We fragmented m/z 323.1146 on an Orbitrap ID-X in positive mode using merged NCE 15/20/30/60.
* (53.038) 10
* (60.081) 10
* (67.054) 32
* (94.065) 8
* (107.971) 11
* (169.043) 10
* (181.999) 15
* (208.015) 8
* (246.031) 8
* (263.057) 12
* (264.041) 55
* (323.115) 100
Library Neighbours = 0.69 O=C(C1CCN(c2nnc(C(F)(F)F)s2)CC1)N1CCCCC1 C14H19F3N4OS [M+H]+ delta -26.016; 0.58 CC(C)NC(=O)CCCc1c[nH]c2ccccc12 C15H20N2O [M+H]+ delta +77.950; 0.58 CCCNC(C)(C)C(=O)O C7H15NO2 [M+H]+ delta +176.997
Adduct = [M+H]+
Candidate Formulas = C12H17F3N4OS (-0.6 ppm), C9H16ClFN8O2 (+1.4 ppm), C13H22O7S (-4.0 ppm), C12H15ClN8O (+4.9 ppm); 32 CHNOPSFCl formulas within 5 ppm
Formula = C12H17F3N4OS
Fragments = 264.041 C9H9F3N3OS+, 263.057 C9H10F3N4S+, 181.999 C4H3F3N3S+, 67.054 C5H7+, 53.038 C4H5+
Smiles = CCCNC(=O)C1CCCN(c2nc(C(F)(F)F)ns2)C1
